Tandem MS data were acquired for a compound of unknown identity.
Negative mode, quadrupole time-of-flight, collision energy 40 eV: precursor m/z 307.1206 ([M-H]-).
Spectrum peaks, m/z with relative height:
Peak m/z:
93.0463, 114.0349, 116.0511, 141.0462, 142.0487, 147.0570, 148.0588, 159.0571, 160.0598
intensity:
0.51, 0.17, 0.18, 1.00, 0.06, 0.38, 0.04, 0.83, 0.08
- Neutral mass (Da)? 308.1273
- Write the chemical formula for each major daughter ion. 159.0571 C9H7N2O-, 147.0570 C8H7N2O-, 141.0462 C9H5N2-, 116.0511 C8H6N-, 114.0349 C8H4N-, 93.0463 C5H5N2-
- State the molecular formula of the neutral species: C17H16N4O2
- Rings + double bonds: 12
- Structural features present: amide, benzene ring, pyridine, indole
- Structural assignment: O=C(CCNC(=O)c1cccc2cc[nH]c12)Nc1ccncc1
